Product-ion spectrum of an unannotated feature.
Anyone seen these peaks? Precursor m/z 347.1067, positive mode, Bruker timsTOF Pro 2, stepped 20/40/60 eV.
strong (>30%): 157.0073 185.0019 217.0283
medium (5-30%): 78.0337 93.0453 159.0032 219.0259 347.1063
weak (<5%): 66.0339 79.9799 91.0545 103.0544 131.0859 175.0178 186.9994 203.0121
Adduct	[M+H]+
Formula	C17H18N2O4S
Smiles	COC(=O)c1ccc(S(=O)(=O)NC2(c3ccccc3)CCC2)cn1
